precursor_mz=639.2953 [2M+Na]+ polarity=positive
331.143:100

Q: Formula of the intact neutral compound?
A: C19H20N2O2
Q: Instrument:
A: Bruker timsTOF Pro 2
Q: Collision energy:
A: 20 eV
Q: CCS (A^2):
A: 252.3
